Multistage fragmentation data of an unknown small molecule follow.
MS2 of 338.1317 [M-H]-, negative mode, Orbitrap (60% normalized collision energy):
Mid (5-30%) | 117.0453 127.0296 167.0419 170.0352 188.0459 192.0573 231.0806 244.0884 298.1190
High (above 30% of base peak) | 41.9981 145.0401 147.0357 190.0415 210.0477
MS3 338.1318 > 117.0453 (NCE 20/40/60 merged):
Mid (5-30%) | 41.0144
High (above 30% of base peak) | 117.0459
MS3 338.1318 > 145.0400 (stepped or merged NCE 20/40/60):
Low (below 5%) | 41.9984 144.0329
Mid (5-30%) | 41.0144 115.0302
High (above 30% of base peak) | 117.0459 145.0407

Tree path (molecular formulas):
C16H18F2N3O3- -(C9H13F2NO3)-> C7H5N2-
C16H18F2N3O3- -(C8H13F2NO2)-> C8H5N2O-
- Which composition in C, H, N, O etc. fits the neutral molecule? C16H19F2N3O3
- Inferred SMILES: O=C(NC1(CCO)CCOCC1)c1cccc2[nH]c(C(F)F)nc12
